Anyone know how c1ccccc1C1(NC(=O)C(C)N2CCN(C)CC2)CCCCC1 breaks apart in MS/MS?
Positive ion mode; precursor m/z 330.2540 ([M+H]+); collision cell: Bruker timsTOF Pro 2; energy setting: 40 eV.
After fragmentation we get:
strong (>30%): 127.123 [C7H15N2+] 91.054 [C7H7+]
medium (5-30%): 172.145 [C8H18N3O+] 159.117 [C12H15+] 84.081 [C5H10N+] 81.070 [C6H9+]
